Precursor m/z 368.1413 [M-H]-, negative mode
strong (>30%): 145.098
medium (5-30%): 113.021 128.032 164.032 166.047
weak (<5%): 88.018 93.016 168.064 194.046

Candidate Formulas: C13H20FN9OS (-2.7 ppm), C17H21F2N3O4 (-3.9 ppm), C12H21F2N5O6 (+7.0 ppm), C14H26F2N3O2PS (+9.3 ppm); 76 CHNOPSFCl formulas within 10 ppm
Formula: C17H21F2N3O4
Groups: carboxylic acid; amide; lactam; tertiary amine; benzene ring; aryl fluoride
Smiles: CN(C)CCN(CC(=O)O)C(=O)C1CCN(c2ccc(F)c(F)c2)C1=O
Instrument: Bruker timsTOF Pro 2
Collision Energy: 60 eV
Ccs: 203.0
